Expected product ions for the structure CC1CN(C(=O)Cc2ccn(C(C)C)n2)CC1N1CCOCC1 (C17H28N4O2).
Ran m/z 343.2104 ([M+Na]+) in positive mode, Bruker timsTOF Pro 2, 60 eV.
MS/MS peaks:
m, 5-30% at m/z 110.079 117.057 119.061 156.070.
s, above 30% of base peak at m/z 70.066 80.049 92.050 98.097 110.060 135.056.
